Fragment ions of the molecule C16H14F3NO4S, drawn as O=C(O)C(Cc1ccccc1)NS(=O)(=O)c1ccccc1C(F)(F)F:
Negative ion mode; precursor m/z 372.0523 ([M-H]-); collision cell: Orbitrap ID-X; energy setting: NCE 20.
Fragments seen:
m/z, intensidade
145.026, 0.23
208.988, 1.00
223.999, 0.25
372.052, 0.27
